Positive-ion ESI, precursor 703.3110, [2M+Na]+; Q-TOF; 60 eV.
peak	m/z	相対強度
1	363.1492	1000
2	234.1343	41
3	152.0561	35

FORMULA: C17H22F2N2O3
NAME: N-[2-(cyclohexylformamido)ethyl]-2-(2,5-difluorophenoxy)acetamide
SMILES: O=C(COc1cc(F)ccc1F)NCCNC(=O)C1CCCCC1
